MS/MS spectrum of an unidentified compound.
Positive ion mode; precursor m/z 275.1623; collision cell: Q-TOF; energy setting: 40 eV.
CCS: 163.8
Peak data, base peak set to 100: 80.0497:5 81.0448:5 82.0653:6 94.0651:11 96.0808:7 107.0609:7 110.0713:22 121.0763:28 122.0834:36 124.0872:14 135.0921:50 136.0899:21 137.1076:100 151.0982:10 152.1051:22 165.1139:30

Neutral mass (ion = [M+H]+): 275.1623 - 1.0073 = 274.1550 Da.
Neutral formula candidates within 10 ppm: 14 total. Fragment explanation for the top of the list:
C10H19FN6O2 -1.2 ppm, 100%
C13H18N6O +3.0 ppm, 100%
C11H23N4O2P -3.1 ppm, 100%
Rather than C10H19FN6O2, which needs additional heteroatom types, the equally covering C13H18N6O is selected (+3.0 ppm, RDBE 8).
Observed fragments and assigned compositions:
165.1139 C8H13N4+, loss of C5H6N2O
151.0982 C7H11N4+, loss of C6H8N2O
124.0872 C6H10N3+, loss of C7H9N3O
122.0834 C7H10N2+, loss of C6H9N4O
121.0763 C7H9N2+, loss of C6H10N4O
110.0713 C5H8N3+, loss of C8H11N3O
107.0609 C6H7N2+, loss of C7H12N4O
81.0448 C4H5N2+, loss of C9H14N4O
Putative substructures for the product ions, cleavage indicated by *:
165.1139 *CN1CCn2c(CC)nnc2C1
151.0982 *N1CCn2c(CC)nnc2C1
Note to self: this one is CCc1nnc2n1CCN(Cc1noc(C3CC3)n1)C2, C13H18N6O.
